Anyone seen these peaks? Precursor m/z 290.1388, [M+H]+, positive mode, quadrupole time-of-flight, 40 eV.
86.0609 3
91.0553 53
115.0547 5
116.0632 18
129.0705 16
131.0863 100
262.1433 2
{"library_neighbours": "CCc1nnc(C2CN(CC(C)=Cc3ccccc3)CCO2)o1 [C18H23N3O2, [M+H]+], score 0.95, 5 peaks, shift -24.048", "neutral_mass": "289.1314", "formula": "C16H19NO4", "smiles": "Cc1ccccc1C1(C(=O)N2CCOC(C(=O)O)C2)CC1", "name": "4-[1-(2-methylphenyl)cyclopropanecarbonyl]morpholine-2-carboxylic acid"}
